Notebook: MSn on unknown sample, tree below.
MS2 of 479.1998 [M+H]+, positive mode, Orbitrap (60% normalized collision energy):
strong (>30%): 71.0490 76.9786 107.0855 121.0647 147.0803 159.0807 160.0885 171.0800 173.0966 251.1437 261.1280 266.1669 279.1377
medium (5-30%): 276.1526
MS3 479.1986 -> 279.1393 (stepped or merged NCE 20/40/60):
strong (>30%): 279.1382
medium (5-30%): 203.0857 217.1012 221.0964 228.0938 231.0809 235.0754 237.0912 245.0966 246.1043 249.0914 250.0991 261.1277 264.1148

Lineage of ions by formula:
C26H33ClFO5+ -(C10H13ClO2)-> C16H20FO3+
Based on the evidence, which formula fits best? C26H32ClFO5
Compound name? clobetasone butyrate
In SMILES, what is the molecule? CCCC(=O)OC1(C(=O)CCl)C(C)CC2C3CCC4=CC(=O)C=CC4(C)C3(F)C(=O)CC21C
